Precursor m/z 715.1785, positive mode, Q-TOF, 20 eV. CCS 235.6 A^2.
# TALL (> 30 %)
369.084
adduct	[2M+Na]+
formula	C15H14F4N2O3
